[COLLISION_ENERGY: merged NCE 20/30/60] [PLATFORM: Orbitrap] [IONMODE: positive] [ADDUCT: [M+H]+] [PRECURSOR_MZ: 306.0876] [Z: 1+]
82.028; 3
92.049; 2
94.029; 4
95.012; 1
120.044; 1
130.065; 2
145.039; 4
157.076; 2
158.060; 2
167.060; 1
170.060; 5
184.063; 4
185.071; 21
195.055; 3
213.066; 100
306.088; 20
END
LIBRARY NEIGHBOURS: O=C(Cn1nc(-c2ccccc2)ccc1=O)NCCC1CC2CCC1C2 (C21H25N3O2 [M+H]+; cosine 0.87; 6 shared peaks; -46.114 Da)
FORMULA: C17H11N3O3
FRAGMENTS: 213.066 C12H9N2O2+, 195.055 C12H7N2O+, 185.071 C11H9N2O+, 184.063 C11H8N2O+, 145.039 C8H5N2O+, 94.029 C5H4NO+
SMILES: O=c1c2ccccc2nc(-c2ccco2)n1N=Cc1ccco1
